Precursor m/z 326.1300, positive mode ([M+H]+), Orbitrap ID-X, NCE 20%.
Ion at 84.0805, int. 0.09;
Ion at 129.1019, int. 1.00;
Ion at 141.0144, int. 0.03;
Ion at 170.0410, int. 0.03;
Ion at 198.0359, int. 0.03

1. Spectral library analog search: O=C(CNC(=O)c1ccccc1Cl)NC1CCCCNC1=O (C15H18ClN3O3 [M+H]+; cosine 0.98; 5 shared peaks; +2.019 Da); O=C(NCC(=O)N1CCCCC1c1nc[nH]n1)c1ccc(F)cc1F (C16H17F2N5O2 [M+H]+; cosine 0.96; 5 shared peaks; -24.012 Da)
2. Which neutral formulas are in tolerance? C19H20NO2P (-1.4 ppm), C8H14F3N9O2 (+1.4 ppm), C15H17F2N3O3 (-3.3 ppm), C21H15N3O (+3.7 ppm), C13H16F5N3O (+4.2 ppm); 25 CHNOPSFCl formulas within 5 ppm
3. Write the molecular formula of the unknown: C15H17F2N3O3
4. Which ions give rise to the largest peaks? 141.0144 C7H3F2O+; 129.1019 C6H13N2O+; 84.0805 C5H10N+
5. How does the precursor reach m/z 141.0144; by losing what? C8H15N3O2
6. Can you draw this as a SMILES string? O=C(CNC(=O)c1ccc(F)c(F)c1)NC1CCCCNC1=O
